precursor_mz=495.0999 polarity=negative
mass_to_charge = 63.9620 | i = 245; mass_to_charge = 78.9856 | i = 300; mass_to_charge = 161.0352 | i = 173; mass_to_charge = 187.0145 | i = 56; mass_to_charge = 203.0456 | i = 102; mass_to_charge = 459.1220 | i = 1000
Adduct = [M+Cl]-
Candidate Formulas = C22H24N2O7S (+0.2 ppm), C15H24N8O5S2 (-1.3 ppm), C19H29F4O2PS2 (+4.8 ppm); 173 CHNOPSFCl formulas within 5 ppm
Formula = C22H24N2O7S
Class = Isoindoles and derivatives / Isoindolines
Smiles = CCOc1cc(C(CS(C)(=O)=O)N2C(=O)c3cccc(NC(C)=O)c3C2=O)ccc1OC
Name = Apremilast
Instrument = Orbitrap ID-X, MSn scans merged into one pseudo-MS2
Collision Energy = stepped or merged NCE 15/20/40/60
